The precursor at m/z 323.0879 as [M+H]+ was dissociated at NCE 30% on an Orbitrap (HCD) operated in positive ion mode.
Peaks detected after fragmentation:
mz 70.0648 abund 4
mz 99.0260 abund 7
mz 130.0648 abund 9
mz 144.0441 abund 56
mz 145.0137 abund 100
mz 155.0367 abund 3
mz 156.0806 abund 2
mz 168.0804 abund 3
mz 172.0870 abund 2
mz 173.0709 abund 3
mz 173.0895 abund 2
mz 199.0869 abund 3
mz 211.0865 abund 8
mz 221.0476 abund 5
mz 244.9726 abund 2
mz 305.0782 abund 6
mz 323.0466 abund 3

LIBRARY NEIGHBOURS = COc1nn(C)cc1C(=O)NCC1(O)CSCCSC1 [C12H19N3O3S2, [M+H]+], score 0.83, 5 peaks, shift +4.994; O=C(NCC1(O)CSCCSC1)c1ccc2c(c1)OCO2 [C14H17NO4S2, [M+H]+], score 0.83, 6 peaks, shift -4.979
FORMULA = C15H18N2O2S2
FRAGMENTS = 305.0782 C15H17N2OS2+; 211.0865 C13H11N2O+; 155.0367 C10H5NO+; 145.0137 C6H9S2+; 144.0441 C9H6NO+; 99.0260 C5H7S+; 70.0648 C4H8N+
SMILES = O=C(NCC1(O)CSCCSC1)c1cc2ccccc2[nH]1
NAME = N-[(6-hydroxy-1,4-dithiepan-6-yl)methyl]-1H-indole-2-carboxamide
